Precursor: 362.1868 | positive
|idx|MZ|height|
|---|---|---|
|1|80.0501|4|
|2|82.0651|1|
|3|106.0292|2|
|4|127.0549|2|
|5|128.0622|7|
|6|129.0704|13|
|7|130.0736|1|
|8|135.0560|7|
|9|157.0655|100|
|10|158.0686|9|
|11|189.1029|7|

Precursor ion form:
[M+H]+
Which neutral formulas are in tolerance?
C22H23N3O2 (+1.4 ppm), C17H29FNO4P (-6.4 ppm), C14H30ClF2N3OS (+8.0 ppm), C27H23N (-9.8 ppm); 59 CHNOPSFCl formulas within 10 ppm
Determine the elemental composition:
C22H23N3O2
Formula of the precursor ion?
C22H24N3O2+
Which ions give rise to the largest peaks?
189.1029 C11H13N2O+; 157.0655 C11H9O+; 135.0560 C7H7N2O+; 129.0704 C10H9+; 128.0622 C10H8+; 80.0501 C5H6N+
Canonical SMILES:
C1CN(C(=O)c2ccncc2)CCC1NC(=O)c1ccc2c(c1)CCC=C2
Instrument:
Bruker timsTOF Pro 2
Which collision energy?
40 eV
CCS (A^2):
200.8
